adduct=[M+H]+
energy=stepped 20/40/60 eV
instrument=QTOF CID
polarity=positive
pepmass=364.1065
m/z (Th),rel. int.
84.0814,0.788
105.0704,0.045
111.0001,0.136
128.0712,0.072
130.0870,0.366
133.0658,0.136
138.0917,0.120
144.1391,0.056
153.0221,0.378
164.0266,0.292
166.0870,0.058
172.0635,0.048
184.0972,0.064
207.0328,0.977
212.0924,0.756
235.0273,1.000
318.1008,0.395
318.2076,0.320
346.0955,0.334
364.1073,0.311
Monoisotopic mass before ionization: 363.0986. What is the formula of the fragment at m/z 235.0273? C11H8ClN2O2+. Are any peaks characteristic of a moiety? 84.0814 = tetrahydropyridinium (piperidine type). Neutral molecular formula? C17H18ClN3O4. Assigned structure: O=C(O)C1CCCCN1C(=O)CCc1nc(-c2ccc(Cl)cc2)no1.
